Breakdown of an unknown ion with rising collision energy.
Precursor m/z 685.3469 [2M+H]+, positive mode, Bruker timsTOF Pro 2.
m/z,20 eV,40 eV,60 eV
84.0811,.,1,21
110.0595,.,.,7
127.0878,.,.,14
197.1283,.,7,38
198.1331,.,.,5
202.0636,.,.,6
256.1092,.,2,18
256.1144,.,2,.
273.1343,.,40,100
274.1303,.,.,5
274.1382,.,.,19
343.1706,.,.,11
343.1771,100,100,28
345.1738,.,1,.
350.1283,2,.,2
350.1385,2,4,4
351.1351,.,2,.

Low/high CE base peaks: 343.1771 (C18H23N4O3+) / 273.1343 (C14H17N4O2+).
{"fragments": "343.1771 C18H23N4O3+, 273.1343 C14H17N4O2+, 256.1092 C14H14N3O2+, 197.1283 C10H17N2O2+, 127.0878 C6H11N2O+, 84.0811 C5H10N+", "formula": "C18H22N4O3", "smiles": "CC(C)C(=O)NC1CCCN(C(=O)C(=O)Nc2cccc(C#N)c2)C1"}
